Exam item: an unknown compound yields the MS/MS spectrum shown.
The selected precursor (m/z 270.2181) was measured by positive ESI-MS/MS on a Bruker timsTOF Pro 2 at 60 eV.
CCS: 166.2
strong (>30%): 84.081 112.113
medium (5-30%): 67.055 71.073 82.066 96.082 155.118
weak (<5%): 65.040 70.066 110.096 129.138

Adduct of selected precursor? [M+H]+. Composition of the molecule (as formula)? C14H27N3O2. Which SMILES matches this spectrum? C1CCC1(CNC(=O)NC1CCC(N(C)C)C1)OC.
